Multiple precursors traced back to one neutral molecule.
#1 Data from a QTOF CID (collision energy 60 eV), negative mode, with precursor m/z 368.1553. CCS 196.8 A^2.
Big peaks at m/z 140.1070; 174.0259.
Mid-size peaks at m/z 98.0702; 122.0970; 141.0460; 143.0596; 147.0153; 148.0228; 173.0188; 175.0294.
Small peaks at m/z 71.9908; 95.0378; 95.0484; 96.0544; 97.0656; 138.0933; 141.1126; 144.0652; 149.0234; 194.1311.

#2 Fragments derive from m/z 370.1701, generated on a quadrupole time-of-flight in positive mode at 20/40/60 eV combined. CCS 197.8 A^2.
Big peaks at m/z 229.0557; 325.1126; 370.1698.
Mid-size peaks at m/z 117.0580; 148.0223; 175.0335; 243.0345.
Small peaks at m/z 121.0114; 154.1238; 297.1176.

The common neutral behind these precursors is 369.1626 from 368.1553 as [M-H]-; 369.1628 from 370.1701 as [M+H]+.
Which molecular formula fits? C19H23N5OS. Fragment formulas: from the [M+H]+ precursor, 325.1126 C17H17N4OS+, 229.0557 C11H9N4S+. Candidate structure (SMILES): CN(C)C(=O)C1(CNc2nn3cc(-c4ccccc4)nc3s2)CCCC1.
